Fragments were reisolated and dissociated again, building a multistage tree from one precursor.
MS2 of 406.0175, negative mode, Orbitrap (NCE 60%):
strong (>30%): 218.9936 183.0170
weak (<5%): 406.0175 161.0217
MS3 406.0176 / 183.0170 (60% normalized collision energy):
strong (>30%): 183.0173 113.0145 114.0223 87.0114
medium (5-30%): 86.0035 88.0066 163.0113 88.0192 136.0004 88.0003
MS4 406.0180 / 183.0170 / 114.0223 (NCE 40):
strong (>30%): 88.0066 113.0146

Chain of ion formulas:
C16H7ClF6N3O-, minus C8H5ClF3NO gives C8H2F3N2-, minus CF3 gives C7H2N2-
Question: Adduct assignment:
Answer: [M-H]-
Question: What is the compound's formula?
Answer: C16H8ClF6N3O
Question: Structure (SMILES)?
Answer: c1cc(C(F)(F)F)ccc1NC(=O)c1cc(Cl)cc2[nH]c(C(F)(F)F)nc12
